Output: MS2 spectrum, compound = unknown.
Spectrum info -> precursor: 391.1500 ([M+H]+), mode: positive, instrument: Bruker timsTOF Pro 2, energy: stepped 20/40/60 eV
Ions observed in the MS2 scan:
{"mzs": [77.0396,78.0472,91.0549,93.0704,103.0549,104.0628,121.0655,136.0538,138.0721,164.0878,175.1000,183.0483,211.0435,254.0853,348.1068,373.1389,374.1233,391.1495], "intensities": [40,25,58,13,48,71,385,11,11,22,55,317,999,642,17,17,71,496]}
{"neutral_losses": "H3N (ammonia) to 374.1233", "formula": "C20H23FN2O3S", "smiles": "Cc1cc(S(C)(=O)=O)cc(C(=O)N2CCNCC2c2cccc(F)c2)c1C"}
